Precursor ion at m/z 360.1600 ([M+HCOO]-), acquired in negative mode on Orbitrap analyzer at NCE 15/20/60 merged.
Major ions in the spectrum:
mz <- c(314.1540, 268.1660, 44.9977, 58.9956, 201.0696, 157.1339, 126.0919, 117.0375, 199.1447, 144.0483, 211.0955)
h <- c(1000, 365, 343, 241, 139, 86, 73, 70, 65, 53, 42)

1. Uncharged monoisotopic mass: 315.1617
2. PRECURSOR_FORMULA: C15H26N3O5S-
3. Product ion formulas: 314.1540 C14H24N3O3S-; 268.1660 C13H22N3O3-; 58.9956 C2H3S-
4. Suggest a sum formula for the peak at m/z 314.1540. C14H24N3O3S-
5. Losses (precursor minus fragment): CH2O2 (formic acid from the adduct) to 314.1540
6. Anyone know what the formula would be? C14H25N3O3S
7. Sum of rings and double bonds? 4
8. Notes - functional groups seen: amide, thioether
9. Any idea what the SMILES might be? CC(=O)NCCCNC(=O)C1CSCN1C(=O)C(C)(C)C
